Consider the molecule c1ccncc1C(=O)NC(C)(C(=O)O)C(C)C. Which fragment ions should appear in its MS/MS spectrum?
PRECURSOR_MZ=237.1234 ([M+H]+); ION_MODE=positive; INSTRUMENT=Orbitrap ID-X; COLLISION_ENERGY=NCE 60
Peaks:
mz_array <- c(78.0335, 79.0414, 80.0492, 96.0441, 106.0285, 108.0441, 123.0550, 148.0629)
intensity_array <- c(22, 37, 75, 20, 28, 24, 100, 21)
